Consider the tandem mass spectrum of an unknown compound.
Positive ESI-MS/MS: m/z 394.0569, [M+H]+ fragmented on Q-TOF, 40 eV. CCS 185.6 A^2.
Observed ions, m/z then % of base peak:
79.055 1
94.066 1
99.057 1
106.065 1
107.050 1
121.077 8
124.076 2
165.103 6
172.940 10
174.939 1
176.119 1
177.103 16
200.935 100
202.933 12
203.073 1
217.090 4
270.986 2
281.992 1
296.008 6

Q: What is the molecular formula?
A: C17H17BrFN3O2
Q: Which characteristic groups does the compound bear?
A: amide, benzene ring, pyrrolidine, aryl fluoride, aryl bromide
Q: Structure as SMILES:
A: c1c(F)cc(C(=O)N2CCC3CCC32c2nnc(CC)o2)cc1Br
Q: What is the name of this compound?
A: rac-(1R,5R)-2-(3-bromo-5-fluorobenzoyl)-1-(5-ethyl-1,3,4-oxadiazol-2-yl)-2-azabicyclo[3.2.0]heptane
